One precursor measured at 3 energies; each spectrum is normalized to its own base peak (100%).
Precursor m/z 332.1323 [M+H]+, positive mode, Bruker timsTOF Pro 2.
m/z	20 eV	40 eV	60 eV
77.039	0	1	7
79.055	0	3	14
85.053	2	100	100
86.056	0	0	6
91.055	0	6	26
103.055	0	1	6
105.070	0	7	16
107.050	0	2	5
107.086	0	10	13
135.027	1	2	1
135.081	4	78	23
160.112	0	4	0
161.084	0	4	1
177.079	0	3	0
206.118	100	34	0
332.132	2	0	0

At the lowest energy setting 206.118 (C12H16NO2+) is the base peak; at the highest, 85.053 (C4H7NO+) is.
fragments: 206.118 C12H16NO2+, 135.081 C9H11O+, 107.086 C8H11+, 105.070 C8H9+, 91.055 C7H7+, 85.053 C4H7NO+, 79.055 C6H7+
formula: C18H21NO3S
smiles: CCc1ccc(OCC(=O)NCCS(=O)c2ccccc2)cc1
